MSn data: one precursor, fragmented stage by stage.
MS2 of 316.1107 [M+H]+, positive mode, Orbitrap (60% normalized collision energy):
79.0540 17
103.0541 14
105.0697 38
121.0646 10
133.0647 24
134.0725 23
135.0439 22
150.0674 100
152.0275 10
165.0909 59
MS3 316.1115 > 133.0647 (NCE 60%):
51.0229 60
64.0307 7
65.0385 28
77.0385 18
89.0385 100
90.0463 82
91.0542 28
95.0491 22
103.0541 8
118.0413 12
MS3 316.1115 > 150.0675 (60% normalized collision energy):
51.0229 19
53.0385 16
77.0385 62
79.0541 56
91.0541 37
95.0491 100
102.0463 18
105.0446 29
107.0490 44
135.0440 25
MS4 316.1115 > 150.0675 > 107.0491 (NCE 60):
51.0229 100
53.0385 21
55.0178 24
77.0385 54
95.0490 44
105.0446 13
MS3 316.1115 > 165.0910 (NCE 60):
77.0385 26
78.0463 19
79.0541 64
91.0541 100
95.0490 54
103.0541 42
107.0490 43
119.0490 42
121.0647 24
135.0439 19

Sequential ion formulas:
C16H18N3O2S+ -(C7H9N3OS)-> C9H9O+
C16H18N3O2S+ -(C7H8N3S)-> C9H10O2+ -(C2H3O)-> C7H7O+
C16H18N3O2S+ -(C6H5N3S)-> C10H13O2+
Formula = C16H17N3O2S
Smiles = COc1ccc(CCNc2ncnc3sccc23)cc1OC
